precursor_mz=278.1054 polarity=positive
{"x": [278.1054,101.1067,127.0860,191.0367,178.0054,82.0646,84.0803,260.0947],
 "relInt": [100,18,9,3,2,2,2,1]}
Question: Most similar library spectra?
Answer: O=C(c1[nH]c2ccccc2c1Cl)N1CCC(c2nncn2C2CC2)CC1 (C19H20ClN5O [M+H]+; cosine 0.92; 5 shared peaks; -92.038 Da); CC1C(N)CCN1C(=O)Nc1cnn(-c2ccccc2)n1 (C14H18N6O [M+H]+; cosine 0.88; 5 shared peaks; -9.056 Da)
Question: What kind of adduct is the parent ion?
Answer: [M+H]+
Question: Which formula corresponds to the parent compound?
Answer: C14H16ClN3O
Question: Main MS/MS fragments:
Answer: 127.0860 C6H11N2O+; 101.1067 C5H13N2+
Question: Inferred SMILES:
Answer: c1cc2[nH]c(C(=O)NCC3CCNC3)cc2cc1Cl
Question: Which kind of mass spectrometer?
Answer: Orbitrap ID-X
Question: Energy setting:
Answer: 20% (normalized)
